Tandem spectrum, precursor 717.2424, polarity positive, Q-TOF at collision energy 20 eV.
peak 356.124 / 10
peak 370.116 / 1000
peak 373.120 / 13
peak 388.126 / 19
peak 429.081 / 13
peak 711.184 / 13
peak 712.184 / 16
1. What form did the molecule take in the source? [2M+Na]+
2. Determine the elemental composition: C20H17N3O3
